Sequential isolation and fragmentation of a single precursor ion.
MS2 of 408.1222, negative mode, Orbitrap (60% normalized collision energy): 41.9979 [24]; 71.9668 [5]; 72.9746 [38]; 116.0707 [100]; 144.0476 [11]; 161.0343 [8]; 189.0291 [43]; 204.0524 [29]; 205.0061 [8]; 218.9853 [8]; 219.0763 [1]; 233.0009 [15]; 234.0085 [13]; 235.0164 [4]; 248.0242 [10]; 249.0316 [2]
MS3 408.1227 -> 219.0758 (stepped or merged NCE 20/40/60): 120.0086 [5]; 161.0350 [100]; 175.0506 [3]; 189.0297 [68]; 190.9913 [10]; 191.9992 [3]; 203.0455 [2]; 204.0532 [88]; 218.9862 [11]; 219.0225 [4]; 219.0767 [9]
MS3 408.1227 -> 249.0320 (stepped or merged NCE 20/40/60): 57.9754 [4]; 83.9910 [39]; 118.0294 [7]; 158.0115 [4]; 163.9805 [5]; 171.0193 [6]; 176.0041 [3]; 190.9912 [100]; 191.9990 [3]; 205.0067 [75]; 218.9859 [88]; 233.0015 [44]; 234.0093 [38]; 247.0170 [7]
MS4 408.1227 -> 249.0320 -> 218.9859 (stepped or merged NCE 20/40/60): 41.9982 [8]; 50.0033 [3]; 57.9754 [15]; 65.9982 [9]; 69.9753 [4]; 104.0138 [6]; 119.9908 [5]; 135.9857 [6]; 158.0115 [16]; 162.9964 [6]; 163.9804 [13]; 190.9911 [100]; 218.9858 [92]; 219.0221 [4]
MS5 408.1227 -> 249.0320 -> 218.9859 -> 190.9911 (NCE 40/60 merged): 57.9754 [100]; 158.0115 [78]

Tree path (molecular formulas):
C18H22N3O6S- -(C7H11NO3S)-> C11H11N2O3-
ADDUCT	[M-H]-
FORMULA	C18H23N3O6S
NAME	rac-(2S)-2-[[2-[(6,7-dimethoxy-4-oxo-3H-quinazolin-2-yl)methylsulfanyl]acetyl]amino]-3-methyl-butanoic acid
SMILES	COc1cc2[nH]c(CSCC(=O)NC(C(=O)O)C(C)C)nc(=O)c2cc1OC
